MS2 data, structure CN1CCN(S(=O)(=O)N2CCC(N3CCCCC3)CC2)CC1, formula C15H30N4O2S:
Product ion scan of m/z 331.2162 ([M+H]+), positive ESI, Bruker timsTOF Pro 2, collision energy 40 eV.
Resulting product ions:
- strong (over 30%): 99.092 [C5H11N2+] / 163.054 / 231.117 [C10H19N2O2S+]
- medium (5 to 30%): 84.081 [C5H10N+] / 97.076 [C5H9N2+] / 148.043 [C5H10NO2S+] / 165.050 / 167.155 [C10H19N2+] / 177.070
- weak (up to 5%): 70.065 [C4H8N+] / 82.065 [C5H8N+] / 86.097 [C5H12N+] / 98.096 [C6H12N+] / 124.112 [C8H14N+] / 233.114
Collision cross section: 174.3
